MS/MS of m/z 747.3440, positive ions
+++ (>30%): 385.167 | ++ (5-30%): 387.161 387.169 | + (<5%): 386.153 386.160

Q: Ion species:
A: [2M+Na]+
Q: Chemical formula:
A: C18H26N4O2S
Q: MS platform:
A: Bruker timsTOF Pro 2
Q: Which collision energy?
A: 20 eV
Q: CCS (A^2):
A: 267.2
